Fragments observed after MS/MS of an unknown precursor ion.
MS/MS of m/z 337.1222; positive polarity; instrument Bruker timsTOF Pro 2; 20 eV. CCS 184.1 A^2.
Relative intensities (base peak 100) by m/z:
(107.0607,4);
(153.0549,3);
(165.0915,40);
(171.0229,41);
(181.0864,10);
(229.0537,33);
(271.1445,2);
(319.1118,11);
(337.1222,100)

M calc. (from [M+H]+): 337.1222 - 1.0073 = 336.1149 Da
Entry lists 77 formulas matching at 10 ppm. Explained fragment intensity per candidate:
C14H14F2N6O2 +0.9 ppm, 89%
C16H20N2O4S +1.6 ppm, 100%
C13H21FN2O5S -1.8 ppm, 91%
C11H15F3N6O3 -2.5 ppm, 91%
C11H21ClN6O2S +4.2 ppm, 75%
Fragment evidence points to C16H20N2O4S; deviation +1.6 ppm, 8 rings plus double bonds.
Assigned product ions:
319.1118 C16H19N2O3S+, loss of water (H2O)
229.0537 C10H13O4S+, loss of C6H8N2
165.0915 C10H13O2+, loss of C6H8N2O2S
107.0607 C6H7N2+, loss of C10H14O4S
Bond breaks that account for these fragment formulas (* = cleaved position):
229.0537 *S(=O)(=O)c1ccc(OCC)c(OCC)c1
165.0915 *c1ccc(OCC)c(OCC)c1
107.0607 *NCc1ccccn1
The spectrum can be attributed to 3,4-diethoxy-N-[(pyridin-2-yl)methyl]benzene-1-sulfonamide, C16H20N2O4S, CCOc1ccc(S(=O)(=O)NCc2ccccn2)cc1OCC.
